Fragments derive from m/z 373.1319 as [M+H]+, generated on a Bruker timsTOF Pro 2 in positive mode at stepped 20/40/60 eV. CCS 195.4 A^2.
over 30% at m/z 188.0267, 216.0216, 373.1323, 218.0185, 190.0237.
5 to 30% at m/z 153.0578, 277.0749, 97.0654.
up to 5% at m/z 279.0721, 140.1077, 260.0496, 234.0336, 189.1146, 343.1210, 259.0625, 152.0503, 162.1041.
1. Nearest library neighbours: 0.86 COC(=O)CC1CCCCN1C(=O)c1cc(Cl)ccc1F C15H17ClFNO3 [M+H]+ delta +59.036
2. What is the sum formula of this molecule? C20H21ClN2O3
3. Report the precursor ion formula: C20H22ClN2O3+
4. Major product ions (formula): 277.0749 C14H14ClN2O2+, 216.0216 C12H7ClNO+, 188.0267 C11H7ClN+, 153.0578 C11H7N+, 140.1077 C8H14NO+, 97.0654 C6H9O+
5. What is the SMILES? O=C(c1cc(-c2ccccn2)ccc1Cl)N1CCOC2(CCOCC2)C1
